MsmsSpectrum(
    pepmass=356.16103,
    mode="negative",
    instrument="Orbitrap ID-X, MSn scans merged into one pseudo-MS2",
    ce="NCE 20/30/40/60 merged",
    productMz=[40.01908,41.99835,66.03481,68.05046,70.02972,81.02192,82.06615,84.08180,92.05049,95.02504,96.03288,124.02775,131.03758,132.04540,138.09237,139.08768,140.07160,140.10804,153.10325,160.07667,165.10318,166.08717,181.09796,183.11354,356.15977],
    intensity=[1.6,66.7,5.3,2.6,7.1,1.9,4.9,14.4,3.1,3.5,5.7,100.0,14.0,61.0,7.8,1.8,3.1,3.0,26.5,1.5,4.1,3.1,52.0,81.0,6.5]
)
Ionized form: [M-H]-. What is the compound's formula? C19H23N3O4. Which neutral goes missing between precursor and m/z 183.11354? C10H7NO2. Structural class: Indoles and derivatives / Pyrroloindoles. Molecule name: Protubonine A. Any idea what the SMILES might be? CC(=O)N1c2ccccc2C2(O)CC3C(=O)NC(CC(C)C)C(=O)N3C12.
